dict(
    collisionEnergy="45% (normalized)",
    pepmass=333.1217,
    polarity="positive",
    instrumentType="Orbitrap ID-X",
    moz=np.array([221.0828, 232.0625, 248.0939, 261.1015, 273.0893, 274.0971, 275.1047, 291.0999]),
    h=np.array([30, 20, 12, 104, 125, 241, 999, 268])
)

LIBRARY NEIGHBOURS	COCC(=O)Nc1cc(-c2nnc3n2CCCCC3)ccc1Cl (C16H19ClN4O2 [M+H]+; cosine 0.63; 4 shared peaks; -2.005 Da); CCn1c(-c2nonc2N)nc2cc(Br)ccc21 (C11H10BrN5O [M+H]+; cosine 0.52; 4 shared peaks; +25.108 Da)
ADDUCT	[M+H]+
CANDIDATE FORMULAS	C13H21FN4OS2 (+1.0 ppm), C15H16F4N2O2 (-1.1 ppm), C14H21ClN2O5 (+1.6 ppm), C16H12N8O (+3.1 ppm); 40 CHNOPSFCl formulas within 5 ppm
FORMULA	C16H12N8O
RDBE	15
SMILES	n1ccc2c(c1)nc(-c1nonc1N)n2-c1ccc2nc(C)[nH]c2c1
